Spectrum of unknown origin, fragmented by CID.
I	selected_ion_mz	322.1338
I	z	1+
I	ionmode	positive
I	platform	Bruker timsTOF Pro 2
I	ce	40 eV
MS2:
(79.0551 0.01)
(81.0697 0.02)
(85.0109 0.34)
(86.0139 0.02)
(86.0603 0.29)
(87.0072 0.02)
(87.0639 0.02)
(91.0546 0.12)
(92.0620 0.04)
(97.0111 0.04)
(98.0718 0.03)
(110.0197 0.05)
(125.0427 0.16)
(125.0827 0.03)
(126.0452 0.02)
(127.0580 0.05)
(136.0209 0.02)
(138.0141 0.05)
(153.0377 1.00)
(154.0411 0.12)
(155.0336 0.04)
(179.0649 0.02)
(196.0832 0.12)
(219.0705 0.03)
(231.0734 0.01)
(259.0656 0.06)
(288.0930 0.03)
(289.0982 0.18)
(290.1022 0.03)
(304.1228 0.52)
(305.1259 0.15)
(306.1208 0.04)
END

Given [M+H]+, one obtains M = 322.1338 - 1.0073 = 321.1265 Da.
44 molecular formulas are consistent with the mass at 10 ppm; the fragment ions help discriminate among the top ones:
C14H19N5O2S +1.8 ppm, 92%
C11H17F2N5O4 +5.2 ppm, 87%
C13H23NO6S +6.0 ppm, 87%
Looks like C14H19N5O2S is the answer: fragments fit, +1.8 ppm, RDBE 8.
Interpreting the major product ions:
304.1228 C14H18N5OS+, loss of water (H2O)
289.0982 C13H15N5OS+, loss of CH5O
259.0656 C12H11N4OS+, loss of C2H9NO
196.0832 C7H10N5O2+, loss of C7H10S
153.0377 C8H9OS+, loss of C6H11N5O
125.0427 C7H9S+, loss of C7H11N5O2
110.0197 C6H6S+, loss of C8H14N5O2
86.0603 C4H8NO+, loss of C10H12N4OS
85.0109 C4H5S+, loss of C10H15N5O2
Our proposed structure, c1cc(C(C)C)sc1C(=O)Nc1ncn(CC(=O)N(C)C)n1, matches the formula C14H19N5O2S.
